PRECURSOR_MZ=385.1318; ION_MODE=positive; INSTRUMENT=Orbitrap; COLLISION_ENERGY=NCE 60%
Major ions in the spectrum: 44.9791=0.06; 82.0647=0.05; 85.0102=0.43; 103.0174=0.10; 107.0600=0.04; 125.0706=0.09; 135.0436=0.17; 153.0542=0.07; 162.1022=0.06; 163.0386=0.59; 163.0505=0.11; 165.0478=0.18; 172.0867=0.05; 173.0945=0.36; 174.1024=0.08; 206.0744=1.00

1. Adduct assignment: [M+H]+
2. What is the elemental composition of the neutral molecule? C19H20N4O3S
3. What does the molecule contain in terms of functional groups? ester; amide; methoxy; benzene ring; pyrazole; thiazole
4. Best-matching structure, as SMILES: COC(=O)c1ccc(C(=O)NCCc2csc(-n3nc(C)cc3C)n2)cc1
